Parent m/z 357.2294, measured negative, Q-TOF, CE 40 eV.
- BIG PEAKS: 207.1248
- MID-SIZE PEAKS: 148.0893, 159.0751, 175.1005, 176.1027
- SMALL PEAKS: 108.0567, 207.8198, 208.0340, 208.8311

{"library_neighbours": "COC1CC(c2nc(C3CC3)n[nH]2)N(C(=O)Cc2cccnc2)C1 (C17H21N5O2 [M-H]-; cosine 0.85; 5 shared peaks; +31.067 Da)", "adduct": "[M-H]-", "candidate_formulas": "C20H30N4O2 (-0.6 ppm), C17H31FN4O3 (-3.7 ppm), C19H35ClN2O2 (-5.7 ppm), C18H29F3N4 (+6.3 ppm), C20H35FO2S (+7.0 ppm); 23 CHNOPSFCl formulas within 10 ppm", "formula": "C20H30N4O2", "fragments": "207.1248 C10H15N4O-, 175.1005 C9H11N4-, 148.0893 C8H10N3-, 108.0567 C5H6N3-", "groups": "amide, methoxy, pyrrolidine", "smiles": "C1CC1c1n[nH]c(C2CC(OC)CN2C(=O)C=C2CCC(C)(C)CC2)n1"}
